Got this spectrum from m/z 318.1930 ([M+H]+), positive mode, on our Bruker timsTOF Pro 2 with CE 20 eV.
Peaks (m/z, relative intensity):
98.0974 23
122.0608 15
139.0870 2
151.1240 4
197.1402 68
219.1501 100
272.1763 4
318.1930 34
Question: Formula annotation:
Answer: C16H23N5O2
Question: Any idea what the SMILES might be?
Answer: Cc1ccc(O)c(CNC2CCCCC2n2cc(CO)nn2)n1
Question: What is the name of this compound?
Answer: 2-({[(1S,2R)-2-[4-(hydroxymethyl)-1H-1,2,3-triazol-1-yl]cyclohexyl]amino}methyl)-6-methylpyridin-3-ol
